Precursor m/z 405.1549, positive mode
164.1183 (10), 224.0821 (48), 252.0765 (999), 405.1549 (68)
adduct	[M+H]+
formula	C22H20N4O4
precursor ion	C22H21N4O4+
fragments	252.0765 C14H10N3O2+, 224.0821 C13H10N3O+
smiles	COc1ccc(OC)c(NC(=O)Cn2cccc2-c2nnc(-c3ccccc3)o2)c1
instrument	Orbitrap ID-X
collision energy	NCE 15
